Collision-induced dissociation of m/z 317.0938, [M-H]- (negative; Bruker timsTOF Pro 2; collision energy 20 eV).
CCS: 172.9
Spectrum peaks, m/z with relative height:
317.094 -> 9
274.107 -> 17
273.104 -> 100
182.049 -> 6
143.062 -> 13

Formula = C19H14N2O3
Fragments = 273.104 C18H13N2O-; 182.049 C11H6N2O-; 143.062 C9H7N2-
Smiles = O=C1OC(C(=O)Nc2cccc3ncccc23)Cc2ccccc21
Name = 1-oxo-N-(quinolin-5-yl)-3,4-dihydro-1H-2-benzopyran-3-carboxamide
